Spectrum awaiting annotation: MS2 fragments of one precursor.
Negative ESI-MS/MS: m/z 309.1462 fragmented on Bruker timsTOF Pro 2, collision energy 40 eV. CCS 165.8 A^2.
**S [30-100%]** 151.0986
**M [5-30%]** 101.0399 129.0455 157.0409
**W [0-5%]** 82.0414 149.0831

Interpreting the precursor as [M-H]- gives M = 309.1462 + 1.0073, i.e. 310.1535 Da.
Filtering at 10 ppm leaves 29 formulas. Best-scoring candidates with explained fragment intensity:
C16H18N6O -2.4 ppm, 100%
C13H27O6P -3.4 ppm, 94%
C13H19FN6O2 -6.0 ppm, 100%
C16H23FN2OS +6.3 ppm, 100%
C14H23N4O2P -7.7 ppm, 100%
Rather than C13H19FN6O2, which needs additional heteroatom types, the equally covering C16H18N6O is selected (-2.4 ppm, RDBE 11).
Interpreting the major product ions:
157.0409 C9H5N2O-, loss of C7H12N4
151.0986 C7H11N4-, loss of C9H6N2O
129.0455 C8H5N2-, loss of C8H12N4O
82.0414 C3H4N3-, loss of C13H13N3O
Q: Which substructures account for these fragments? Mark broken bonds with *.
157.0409 *C(=O)Cc1n[nH]c2ccccc12
151.0986 *N1CCCC(c2nnc[nH]2)C1
129.0455 *Cc1n[nH]c2ccccc12
82.0414 *C(*)c1nnc[nH]1
Identified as 2-(1H-indazol-3-yl)-1-[3-(4H-1,2,4-triazol-3-yl)piperidin-1-yl]ethan-1-one (C16H18N6O); SMILES: C1(c2nnc[nH]2)CCCN(C(=O)Cc2n[nH]c3ccccc23)C1
